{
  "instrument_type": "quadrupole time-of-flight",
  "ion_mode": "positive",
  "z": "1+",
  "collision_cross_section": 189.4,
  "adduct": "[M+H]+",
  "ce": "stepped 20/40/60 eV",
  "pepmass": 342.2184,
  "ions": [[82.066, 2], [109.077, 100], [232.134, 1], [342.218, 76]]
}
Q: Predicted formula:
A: C20H27N3O2
Q: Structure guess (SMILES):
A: c1(C)cc(CN2CCC(C(CC(=O)O)c3ccccc3)CC2)nn1C
Q: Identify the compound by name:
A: 3-{1-[(1,5-dimethyl-1H-pyrazol-3-yl)methyl]piperidin-4-yl}-3-phenylpropanoic acid
